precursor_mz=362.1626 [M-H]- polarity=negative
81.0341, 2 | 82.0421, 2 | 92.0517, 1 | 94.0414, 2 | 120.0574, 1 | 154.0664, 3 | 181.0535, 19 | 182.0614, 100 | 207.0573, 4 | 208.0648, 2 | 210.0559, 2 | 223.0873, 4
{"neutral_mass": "363.1695", "formula": "C20H21N5O2", "fragments": "223.0873 C14H11N2O-, 207.0573 C13H7N2O-, 182.0614 C12H8NO-, 154.0664 C11H8N-", "smiles": "COc1cccc(Nc2ccccc2C(=O)NC2CCc3ncnn3C2)c1", "instrument": "Bruker timsTOF Pro 2", "collision_energy": "60 eV", "ccs": "190.7"}
